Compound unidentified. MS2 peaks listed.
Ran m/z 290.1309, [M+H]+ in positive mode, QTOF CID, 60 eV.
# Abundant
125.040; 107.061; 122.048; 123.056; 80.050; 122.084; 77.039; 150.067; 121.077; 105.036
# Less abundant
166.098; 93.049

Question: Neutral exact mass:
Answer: 289.1227
Question: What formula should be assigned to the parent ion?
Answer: C15H17FN3O2+
Question: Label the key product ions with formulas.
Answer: 125.040 C7H6FO+, 122.084 C7H10N2+, 80.050 C5H6N+
Question: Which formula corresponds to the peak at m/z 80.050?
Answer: C5H6N+
Question: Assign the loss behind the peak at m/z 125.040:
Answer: C8H11N3O
Question: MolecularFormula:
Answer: C15H16FN3O2
Question: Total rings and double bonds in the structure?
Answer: 9
Question: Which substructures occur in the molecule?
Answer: amide, phenol, benzene ring, pyridine, aryl fluoride
Question: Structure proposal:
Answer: c1(C(=O)NCc2ccc(O)c(F)c2)ccnc(N(C)C)c1
